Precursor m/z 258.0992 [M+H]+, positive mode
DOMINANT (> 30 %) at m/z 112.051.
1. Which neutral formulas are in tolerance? C12H11N5O2 (+2.5 ppm), C12H19NOS2 (+4.3 ppm), C9H17F2NO3S (+8.6 ppm); 18 CHNOPSFCl formulas within 10 ppm
2. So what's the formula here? C12H11N5O2
3. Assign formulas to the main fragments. 112.051 C4H6N3O+
4. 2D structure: Cn1cnn(Cc2nc(-c3ccccc3)no2)c1=O
5. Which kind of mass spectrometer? Bruker timsTOF Pro 2
6. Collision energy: 20 eV
7. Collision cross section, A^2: 154.9
